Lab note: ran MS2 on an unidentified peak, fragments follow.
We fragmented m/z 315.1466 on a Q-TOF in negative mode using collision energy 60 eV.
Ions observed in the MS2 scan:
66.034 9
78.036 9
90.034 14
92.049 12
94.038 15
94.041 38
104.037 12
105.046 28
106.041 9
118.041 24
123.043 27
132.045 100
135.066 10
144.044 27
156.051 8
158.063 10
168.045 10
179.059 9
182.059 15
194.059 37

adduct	[M-H]-
precursor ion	C16H19N4O3-
fragments	158.063 C10H8NO-, 132.045 C8H6NO-, 118.041 C6H4N3-, 105.046 C6H5N2-, 94.041 C4H4N3-
formula	C16H20N4O3
smiles	COCc1ccccc1C(=O)N1CC(OC)C(c2c[nH]nn2)C1
name	4-[(3S,4S)-4-methoxy-1-[2-(methoxymethyl)benzoyl]pyrrolidin-3-yl]-1H-1,2,3-triazole
